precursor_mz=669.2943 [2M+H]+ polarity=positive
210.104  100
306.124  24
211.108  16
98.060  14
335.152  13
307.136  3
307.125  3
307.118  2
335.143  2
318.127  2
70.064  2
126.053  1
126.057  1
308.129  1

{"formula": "C19H18N4O2", "precursor_ion": "C38H37N8O4+", "groups": "amide; lactam; benzene ring; pyrazole", "smiles": "O=C1CCC(C(=O)Nc2ccc(-n3ncc4ccccc43)cc2)CN1", "name": "N-[4-(1H-indazol-1-yl)phenyl]-6-oxopiperidine-3-carboxamide", "instrument": "Bruker timsTOF Pro 2", "collision_energy": "60 eV", "ccs": "257.2"}
